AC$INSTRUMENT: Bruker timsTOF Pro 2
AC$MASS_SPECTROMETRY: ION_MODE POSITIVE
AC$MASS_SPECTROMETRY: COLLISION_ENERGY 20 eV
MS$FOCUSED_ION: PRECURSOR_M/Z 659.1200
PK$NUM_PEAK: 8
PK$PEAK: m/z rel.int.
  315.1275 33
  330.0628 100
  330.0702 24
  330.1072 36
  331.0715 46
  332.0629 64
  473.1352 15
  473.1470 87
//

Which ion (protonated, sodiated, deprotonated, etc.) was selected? [2M+H]+
Give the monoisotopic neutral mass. 329.0567
Formula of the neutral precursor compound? C16H12ClN3O3
How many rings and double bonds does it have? 12
